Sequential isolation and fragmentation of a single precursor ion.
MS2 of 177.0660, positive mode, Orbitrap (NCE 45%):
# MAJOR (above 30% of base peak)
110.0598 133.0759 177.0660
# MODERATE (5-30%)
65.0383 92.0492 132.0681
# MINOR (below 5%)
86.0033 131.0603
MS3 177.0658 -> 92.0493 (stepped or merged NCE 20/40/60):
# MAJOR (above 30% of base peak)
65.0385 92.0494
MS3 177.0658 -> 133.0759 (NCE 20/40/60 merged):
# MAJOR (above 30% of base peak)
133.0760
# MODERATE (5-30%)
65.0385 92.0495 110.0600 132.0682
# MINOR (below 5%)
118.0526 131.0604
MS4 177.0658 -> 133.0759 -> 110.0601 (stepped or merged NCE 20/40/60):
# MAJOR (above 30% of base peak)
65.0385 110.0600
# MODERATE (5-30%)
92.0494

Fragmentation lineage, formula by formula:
C9H9N2O2+ -(CO2)-> C8H9N2+
ADDUCT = [M+H]+
FORMULA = C9H8N2O2
NAME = 6-methylimidazo[1,2-a]pyridine-3-carboxylic acid
SMILES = Cc1ccc2ncc(C(=O)O)n2c1
